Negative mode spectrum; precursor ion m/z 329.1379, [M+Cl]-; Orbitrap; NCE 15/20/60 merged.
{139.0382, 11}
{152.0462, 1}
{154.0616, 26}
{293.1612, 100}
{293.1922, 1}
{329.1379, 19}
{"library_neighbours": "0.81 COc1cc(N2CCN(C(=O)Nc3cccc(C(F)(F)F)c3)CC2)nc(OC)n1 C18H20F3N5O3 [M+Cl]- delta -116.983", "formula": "C14H22N4O3", "smiles": "COC(=O)c1cc(NC(=O)NCC2(C(C)C)CC2)n(C)n1"}
